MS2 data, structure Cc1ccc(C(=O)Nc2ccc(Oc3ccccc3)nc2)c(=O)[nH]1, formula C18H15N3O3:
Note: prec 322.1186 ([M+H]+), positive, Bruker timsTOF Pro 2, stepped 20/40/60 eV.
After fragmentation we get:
80.050:3 | 93.045:8 | 108.045:4 | 115.055:3 | 122.060:6 | 136.040:34 | 142.065:3 | 159.092:4 |
187.087:77 | 213.066:4 | 228.077:4 | 322.120:100
